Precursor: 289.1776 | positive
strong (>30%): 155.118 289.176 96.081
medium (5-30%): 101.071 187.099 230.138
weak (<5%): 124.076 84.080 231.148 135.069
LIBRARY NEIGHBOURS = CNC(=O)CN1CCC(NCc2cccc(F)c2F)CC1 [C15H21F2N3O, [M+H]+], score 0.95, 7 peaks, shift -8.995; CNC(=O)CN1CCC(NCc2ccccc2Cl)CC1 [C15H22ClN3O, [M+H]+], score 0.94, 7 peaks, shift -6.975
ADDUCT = [M+H]+
NEUTRAL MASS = 288.1699
FORMULA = C14H20N6O
PRECURSOR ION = C14H21N6O+
FRAGMENTS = 155.118 C8H15N2O+, 101.071 C4H9N2O+, 96.081 C6H10N+
SMILES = CNC(=O)CN1CCC(Nc2ccc(C#N)c(N)n2)CC1
NAME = 2-{4-[(6-amino-5-cyanopyridin-2-yl)amino]piperidin-1-yl}-N-methylacetamide
INSTRUMENT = Bruker timsTOF Pro 2
COLLISION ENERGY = 20 eV
CCS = 178.8
